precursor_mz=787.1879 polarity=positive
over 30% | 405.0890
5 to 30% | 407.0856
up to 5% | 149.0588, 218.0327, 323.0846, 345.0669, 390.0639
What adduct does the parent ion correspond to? [2M+Na]+. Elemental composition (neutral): C20H18N2O4S. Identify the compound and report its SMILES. COC(=O)C(NC(=O)c1csc(-c2ccccc2OC)n1)c1ccccc1. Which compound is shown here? methyl 2-{[2-(2-methoxyphenyl)-1,3-thiazol-4-yl]formamido}-2-phenylacetate. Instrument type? Bruker timsTOF Pro 2. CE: 60 eV. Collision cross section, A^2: 276.5.
